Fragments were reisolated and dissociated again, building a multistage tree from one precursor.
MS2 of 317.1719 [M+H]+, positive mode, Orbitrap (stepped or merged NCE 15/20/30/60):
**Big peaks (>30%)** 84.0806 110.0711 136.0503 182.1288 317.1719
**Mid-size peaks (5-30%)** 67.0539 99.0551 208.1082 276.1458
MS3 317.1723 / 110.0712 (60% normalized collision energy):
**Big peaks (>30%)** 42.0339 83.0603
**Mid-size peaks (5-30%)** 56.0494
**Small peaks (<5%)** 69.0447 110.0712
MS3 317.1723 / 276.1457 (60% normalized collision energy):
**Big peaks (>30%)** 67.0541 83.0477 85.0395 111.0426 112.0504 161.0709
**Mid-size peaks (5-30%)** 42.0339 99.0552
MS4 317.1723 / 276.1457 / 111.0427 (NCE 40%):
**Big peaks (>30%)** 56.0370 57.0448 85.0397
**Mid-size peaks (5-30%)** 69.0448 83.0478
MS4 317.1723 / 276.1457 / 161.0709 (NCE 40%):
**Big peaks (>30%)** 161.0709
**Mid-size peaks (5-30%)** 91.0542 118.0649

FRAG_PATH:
C15H21N6O2+, minus C10H13N3O2 gives C5H8N3+
C15H21N6O2+, minus C2H3N gives C13H18N5O2+, minus C4H9N3O gives C9H9N2O+
Question: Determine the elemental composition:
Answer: C15H20N6O2
Question: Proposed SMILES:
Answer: Cc1ncc(NC(=O)NC2CCCC2Oc2cnn(C)c2)cn1
Question: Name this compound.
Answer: rac-3-[(1R,2S)-2-[(1-methyl-1H-pyrazol-4-yl)oxy]cyclopentyl]-1-(2-methylpyrimidin-5-yl)urea
